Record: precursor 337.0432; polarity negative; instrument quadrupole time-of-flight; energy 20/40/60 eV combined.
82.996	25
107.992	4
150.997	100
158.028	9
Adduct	[M-H]-
Neutral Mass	338.0507
Candidate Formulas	C13H14N4O3S2 (-0.8 ppm), C8H16ClFN2O9 (-7.0 ppm), C11H11N6O5P (-7.0 ppm); 125 CHNOPSFCl formulas within 10 ppm
Formula	C13H14N4O3S2
Fragments	158.028 C6H8NO2S-; 150.997 C6H3N2OS-; 82.996 C4H3S-
Smiles	N#CC1CCC(S(=O)(=O)NCc2noc(-c3cccs3)n2)C1
